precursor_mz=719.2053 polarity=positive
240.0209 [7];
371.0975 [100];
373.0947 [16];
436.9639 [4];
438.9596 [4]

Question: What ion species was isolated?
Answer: [2M+Na]+
Question: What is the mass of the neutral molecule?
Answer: 348.1079
Question: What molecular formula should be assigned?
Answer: C16H20N4OS2
Question: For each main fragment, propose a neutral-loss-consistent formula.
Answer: 240.0209 C10H7N3NaOS+
Question: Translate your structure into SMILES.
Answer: CC1SCCN(C(=O)NCc2nnc(-c3ccccc3)s2)C1C
Question: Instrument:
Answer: Bruker timsTOF Pro 2
Question: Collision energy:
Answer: 40 eV
Question: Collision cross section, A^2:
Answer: 255.4
